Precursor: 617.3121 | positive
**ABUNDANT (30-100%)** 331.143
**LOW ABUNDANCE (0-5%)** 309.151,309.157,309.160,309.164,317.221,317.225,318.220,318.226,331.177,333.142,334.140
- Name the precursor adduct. [2M+H]+
- Which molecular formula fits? C16H21FN2O3
- Instrument: Bruker timsTOF Pro 2
- Collision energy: 20/40/60 eV combined
- Collision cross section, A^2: 244.1
